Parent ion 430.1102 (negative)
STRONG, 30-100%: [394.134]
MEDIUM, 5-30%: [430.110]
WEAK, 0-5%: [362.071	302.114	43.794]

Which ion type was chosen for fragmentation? [M+Cl]-. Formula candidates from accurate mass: C14H24Cl2FN7O (+1.2 ppm), C20H21N5O2S (-2.0 ppm), C20H18F5N3 (-3.3 ppm), C14H25F4NO5S (+4.7 ppm); 62 CHNOPSFCl formulas within 5 ppm. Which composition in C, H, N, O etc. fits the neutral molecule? C20H21N5O2S. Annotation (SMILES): CC(Nc1nc(-c2cccnc2)nc2c1CCC2)c1cccc(S(N)(=O)=O)c1. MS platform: Orbitrap ID-X. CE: NCE 20%.
